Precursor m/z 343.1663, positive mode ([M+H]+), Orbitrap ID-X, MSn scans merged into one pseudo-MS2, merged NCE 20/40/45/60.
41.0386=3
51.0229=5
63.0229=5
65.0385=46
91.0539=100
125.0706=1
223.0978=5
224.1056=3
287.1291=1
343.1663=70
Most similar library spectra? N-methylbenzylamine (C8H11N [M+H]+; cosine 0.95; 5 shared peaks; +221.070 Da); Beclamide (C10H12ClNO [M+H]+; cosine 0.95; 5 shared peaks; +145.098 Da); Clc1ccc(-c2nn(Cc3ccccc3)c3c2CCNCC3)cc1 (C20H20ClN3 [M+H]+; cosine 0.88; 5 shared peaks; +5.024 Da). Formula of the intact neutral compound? C20H18N6. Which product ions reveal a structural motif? 91.0539 = benzyl/tropylium. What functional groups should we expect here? aniline nitrogen, benzene ring, pyrimidine. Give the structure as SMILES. c1cccc(Cn2nnc3c(N4CCCc5ccccc54)ncnc32)c1.
